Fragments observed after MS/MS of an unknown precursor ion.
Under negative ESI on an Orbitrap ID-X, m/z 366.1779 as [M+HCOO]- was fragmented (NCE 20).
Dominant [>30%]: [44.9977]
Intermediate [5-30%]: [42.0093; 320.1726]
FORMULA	C15H23N5O3
GROUPS	methoxy, benzene ring
SMILES	CCCCn1nnnc1NCc1ccc(OC)c(OC)c1OC
NAME	1-butyl-N-(2,3,4-trimethoxybenzyl)-1H-tetrazol-5-amine
